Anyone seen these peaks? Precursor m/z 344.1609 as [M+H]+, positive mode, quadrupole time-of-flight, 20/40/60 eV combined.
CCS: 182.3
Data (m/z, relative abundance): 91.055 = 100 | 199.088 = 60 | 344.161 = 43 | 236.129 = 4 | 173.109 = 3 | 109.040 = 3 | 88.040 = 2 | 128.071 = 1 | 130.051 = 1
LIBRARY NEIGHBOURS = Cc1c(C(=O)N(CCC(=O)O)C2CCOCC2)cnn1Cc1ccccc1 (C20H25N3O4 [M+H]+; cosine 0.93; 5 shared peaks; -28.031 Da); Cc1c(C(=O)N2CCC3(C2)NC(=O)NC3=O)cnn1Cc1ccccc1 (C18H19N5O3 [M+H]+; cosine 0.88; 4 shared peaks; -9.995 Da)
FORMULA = C18H21N3O4
DIAGNOSTIC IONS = 91.055 = benzyl/tropylium
RDBE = 10
SMILES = Cc1c(C(=O)N2CCOC(CC(=O)O)C2)cnn1Cc1ccccc1
NAME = 2-[4-(1-benzyl-5-methyl-1H-pyrazole-4-carbonyl)morpholin-2-yl]acetic acid
